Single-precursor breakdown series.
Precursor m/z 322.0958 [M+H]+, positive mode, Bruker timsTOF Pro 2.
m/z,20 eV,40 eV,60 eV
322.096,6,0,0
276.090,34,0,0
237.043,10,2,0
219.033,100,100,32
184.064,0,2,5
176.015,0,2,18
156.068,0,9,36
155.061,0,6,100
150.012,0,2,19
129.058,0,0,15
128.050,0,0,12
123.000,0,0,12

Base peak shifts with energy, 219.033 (C11H8ClN2O+) first, then 155.061 (C10H7N2+) at the top of the ramp.
1. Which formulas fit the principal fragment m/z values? 276.090 C14H15ClN3O+, 219.033 C11H8ClN2O+, 156.068 C10H8N2+, 155.061 C10H7N2+
2. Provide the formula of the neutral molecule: C15H16ClN3O3
3. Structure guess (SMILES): CCC(NC(=O)c1cc(C)n(-c2ccccc2Cl)n1)C(=O)O
